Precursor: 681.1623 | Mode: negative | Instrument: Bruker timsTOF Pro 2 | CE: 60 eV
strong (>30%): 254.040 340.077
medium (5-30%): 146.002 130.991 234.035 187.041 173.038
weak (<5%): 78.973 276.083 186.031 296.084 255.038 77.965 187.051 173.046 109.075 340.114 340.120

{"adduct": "[2M-H]-", "neutral_mass": "341.0846", "formula": "C14H16FN3O4S", "smiles": "n1(C(C)C)cnc(S(=O)(=O)NCc2cc(C(=O)O)ccc2F)c1"}
